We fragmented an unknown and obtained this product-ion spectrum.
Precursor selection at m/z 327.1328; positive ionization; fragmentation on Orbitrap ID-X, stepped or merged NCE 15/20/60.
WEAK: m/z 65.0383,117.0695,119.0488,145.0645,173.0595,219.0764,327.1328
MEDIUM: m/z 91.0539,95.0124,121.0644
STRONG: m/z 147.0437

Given [M+H]+, one obtains M = 327.1328 - 1.0073 = 326.1255 Da.
28 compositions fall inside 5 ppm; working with C18H18N2O4 (-3.5 ppm; RDBE 11).
Fragment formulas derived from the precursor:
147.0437 C9H7O2+, loss of C9H12N2O2
121.0644 C8H9O+, loss of C10H10N2O3; methoxybenzyl
119.0488 C8H7O+, loss of C10H12N2O3
91.0539 C7H7+, loss of C11H12N2O4; benzyl/tropylium
Fragment-to-structure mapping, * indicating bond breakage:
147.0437 *Cc1ccc(-c2ccco2)o1
121.0644 *Cc1ccc(OC)cc1
119.0488 *Cc1ccc(OC)cc1
91.0539 *Cc1ccc(*)cc1
Assigned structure COc1ccc(CNC(=O)NCc2ccc(-c3ccco3)o2)cc1; molecular formula C18H18N2O4.
